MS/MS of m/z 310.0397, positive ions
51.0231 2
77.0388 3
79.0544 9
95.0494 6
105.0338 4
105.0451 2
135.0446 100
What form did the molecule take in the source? [M+H]+. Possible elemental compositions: C6H15Cl2FN5O2P (-0.1 ppm), C15H13Cl2NO2 (+0.3 ppm), C8H6F3N5O5 (+1.0 ppm), C7H17Cl2N3O4S (+2.4 ppm), C9H2F3N9O (-3.3 ppm); 32 CHNOPSFCl formulas within 5 ppm. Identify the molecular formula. C15H13Cl2NO2. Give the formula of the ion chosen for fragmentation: C15H14Cl2NO2+. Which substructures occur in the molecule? secondary amine; benzene ring; aryl chloride. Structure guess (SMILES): c1cc(CNCc2cccc(Cl)c2Cl)cc2c1OCO2. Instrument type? Orbitrap ID-X. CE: NCE 60%.
